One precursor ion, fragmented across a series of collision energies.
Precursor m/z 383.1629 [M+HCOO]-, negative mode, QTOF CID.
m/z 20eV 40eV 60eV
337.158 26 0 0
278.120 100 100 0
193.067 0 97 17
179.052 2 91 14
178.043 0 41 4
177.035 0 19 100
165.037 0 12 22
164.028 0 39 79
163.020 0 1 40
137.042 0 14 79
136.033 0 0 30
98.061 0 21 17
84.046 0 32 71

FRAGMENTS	337.158 C17H22FN2O4-, 278.120 C15H17FNO3-, 193.067 C11H10FO2-, 179.052 C10H8FO2-, 178.043 C10H7FO2-, 165.037 C9H6FO2-, 164.028 C9H5FO2-, 163.020 C9H4FO2-
FORMULA	C17H23FN2O4
SMILES	COc1ccc(CCC(=O)N2CCCC(O)(CC(N)=O)C2)cc1F
NAME	2-{1-[3-(3-fluoro-4-methoxyphenyl)propanoyl]-3-hydroxypiperidin-3-yl}acetamide
